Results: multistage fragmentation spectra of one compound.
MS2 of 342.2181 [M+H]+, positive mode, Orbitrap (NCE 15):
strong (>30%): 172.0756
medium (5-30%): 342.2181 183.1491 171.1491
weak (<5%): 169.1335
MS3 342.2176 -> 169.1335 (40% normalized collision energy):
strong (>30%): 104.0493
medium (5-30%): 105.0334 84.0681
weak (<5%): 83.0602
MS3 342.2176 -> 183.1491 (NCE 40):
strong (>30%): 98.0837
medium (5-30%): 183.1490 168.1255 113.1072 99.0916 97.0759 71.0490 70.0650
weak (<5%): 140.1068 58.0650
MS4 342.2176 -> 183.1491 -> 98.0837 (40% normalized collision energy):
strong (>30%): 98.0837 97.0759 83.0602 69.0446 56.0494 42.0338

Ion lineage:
C20H28N3O2+ -(C11H11NO)-> C9H17N2O+
C20H28N3O2+ -(C10H9NO)-> C10H19N2O+ -(C5H9O)-> C5H10N2+
1. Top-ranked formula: C20H27N3O2
2. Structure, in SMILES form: Cc1nc(-c2ccccc2)oc1CN1CCN(CC2CCCO2)CC1
